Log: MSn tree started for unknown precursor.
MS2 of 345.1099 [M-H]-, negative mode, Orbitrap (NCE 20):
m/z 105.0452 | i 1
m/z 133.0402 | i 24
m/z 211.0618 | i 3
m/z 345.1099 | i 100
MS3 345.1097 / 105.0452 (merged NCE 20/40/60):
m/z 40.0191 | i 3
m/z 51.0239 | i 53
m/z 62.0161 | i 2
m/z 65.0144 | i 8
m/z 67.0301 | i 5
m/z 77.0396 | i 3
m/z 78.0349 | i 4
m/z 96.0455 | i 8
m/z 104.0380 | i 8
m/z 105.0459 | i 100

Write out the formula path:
C18H13N6O2-, minus C12H8N4O2 gives C6H5N2-
Candidate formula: C18H14N6O2
Top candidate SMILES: O=C(Nc1ccc(Nc2ncccn2)cc1)c1cn[nH]c1-c1ccco1
Structure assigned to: 5-(furan-2-yl)-N-{4-[(pyrimidin-2-yl)amino]phenyl}-1H-pyrazole-4-carboxamide
